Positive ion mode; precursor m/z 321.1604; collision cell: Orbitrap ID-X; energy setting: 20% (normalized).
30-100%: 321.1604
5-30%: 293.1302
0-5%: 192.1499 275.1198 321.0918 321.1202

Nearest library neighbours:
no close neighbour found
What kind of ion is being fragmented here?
[M+H]+
Formula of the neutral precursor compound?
C20H20N2O2
Compute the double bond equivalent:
12
Can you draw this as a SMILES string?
CC(C)COc1ccc(C(=O)Nc2cccc3ncccc23)cc1
